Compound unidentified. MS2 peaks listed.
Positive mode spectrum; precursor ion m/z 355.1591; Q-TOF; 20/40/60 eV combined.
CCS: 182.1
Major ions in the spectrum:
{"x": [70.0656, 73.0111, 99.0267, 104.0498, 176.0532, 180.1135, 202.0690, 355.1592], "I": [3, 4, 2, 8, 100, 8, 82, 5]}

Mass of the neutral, [M+H]+ basis: 355.1591 - 1.0073 = 354.1518 Da
Elemental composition C19H22N4OS (+1.1 ppm, RDBE 11), picked from 66 formulas within 10 ppm.
Interpreting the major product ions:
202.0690 C12H12NS+, loss of C7H11N3O
180.1135 C9H14N3O+, loss of C10H9NS
176.0532 C10H10NS+, loss of C9H13N3O
70.0656 C4H8N+, loss of C15H15N3OS
Product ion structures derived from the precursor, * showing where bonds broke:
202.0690 *C(C)c1sc(-c2ccccc2)nc1C
180.1135 *C(C)N(C)Cc1nc(C2CC2)no1
176.0532 *c1sc(-c2ccccc2)nc1C
70.0656 *CN(C)C(*)C
This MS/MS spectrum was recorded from Cc1nc(-c2ccccc2)sc1C(C)N(C)Cc1nc(C2CC2)no1, which has the formula C19H22N4OS.
